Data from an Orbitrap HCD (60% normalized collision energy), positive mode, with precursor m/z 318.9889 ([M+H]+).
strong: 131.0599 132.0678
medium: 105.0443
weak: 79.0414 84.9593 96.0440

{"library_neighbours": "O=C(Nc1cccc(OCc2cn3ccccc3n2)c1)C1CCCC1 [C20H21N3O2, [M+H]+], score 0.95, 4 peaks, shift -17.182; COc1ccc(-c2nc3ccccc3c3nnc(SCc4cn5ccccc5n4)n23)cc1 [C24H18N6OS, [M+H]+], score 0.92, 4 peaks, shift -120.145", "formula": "C14H11BrN2S", "fragments": "132.0678 C8H8N2+, 131.0599 C8H7N2+", "groups": "thioether, benzene ring, pyridine, imidazole, aryl bromide", "smiles": "n12ccccc1nc(CSc1ccc(Br)cc1)c2"}
